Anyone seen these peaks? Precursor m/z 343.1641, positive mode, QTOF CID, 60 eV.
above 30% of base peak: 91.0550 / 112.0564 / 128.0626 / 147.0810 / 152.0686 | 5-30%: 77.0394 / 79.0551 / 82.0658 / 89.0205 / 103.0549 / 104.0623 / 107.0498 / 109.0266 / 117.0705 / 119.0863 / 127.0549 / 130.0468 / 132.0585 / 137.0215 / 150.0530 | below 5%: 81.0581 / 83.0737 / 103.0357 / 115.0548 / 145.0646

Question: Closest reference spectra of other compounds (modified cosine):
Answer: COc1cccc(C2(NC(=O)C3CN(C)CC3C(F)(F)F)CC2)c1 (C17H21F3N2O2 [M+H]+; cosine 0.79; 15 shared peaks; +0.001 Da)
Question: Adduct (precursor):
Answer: [M+H]+
Question: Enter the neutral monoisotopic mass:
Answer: 342.1555
Question: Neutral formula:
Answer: C17H21F3N2O2
Question: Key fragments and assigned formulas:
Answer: 152.0686 C6H9F3N+, 147.0810 C10H11O+, 128.0626 C10H8+
Question: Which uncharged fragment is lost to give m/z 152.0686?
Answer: C11H13NO2
Question: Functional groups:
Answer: amide; tertiary amine; benzene ring; pyrrolidine; trifluoromethyl
Question: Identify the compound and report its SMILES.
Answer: FC(F)(F)C1CN(C)CC1C(=O)NCCc1ccc2c(c1)CCO2
